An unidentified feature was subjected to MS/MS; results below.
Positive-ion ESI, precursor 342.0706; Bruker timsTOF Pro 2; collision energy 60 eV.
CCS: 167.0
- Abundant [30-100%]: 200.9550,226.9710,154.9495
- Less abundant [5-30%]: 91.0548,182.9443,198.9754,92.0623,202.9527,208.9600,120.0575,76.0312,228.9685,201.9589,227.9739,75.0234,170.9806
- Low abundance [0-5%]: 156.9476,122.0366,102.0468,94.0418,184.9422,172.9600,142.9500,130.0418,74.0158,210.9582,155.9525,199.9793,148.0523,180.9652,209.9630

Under [M+H]+, neutral M equals 342.0706 - 1.0073 = 341.0633 Da.
Allowing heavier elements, C15H20BrNO3 fits at +2.0 ppm (RDBE 6).
Fragment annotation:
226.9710 C9H8BrO2+, loss of C6H13NO
208.9600 C9H6BrO+, loss of C6H15NO2
200.9550 C7H6BrO2+, loss of C8H15NO
198.9754 C8H8BrO+, loss of C7H13NO2
182.9443 C7H4BrO+, loss of C8H17NO2
154.9495 C6H4Br+, loss of C9H17NO3
120.0575 C8H8O+, loss of C7H13BrNO2
92.0623 C7H8+, loss of C8H13BrNO3
91.0548 C7H7+, loss of C8H14BrNO3; benzyl/tropylium
Suggested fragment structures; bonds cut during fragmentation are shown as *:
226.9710 *Cc1cc2c(cc1Br)OCCO2
Annotation: C(c1cc2c(cc1Br)OCCO2)N1CCC(CO)CC1, C15H20BrNO3
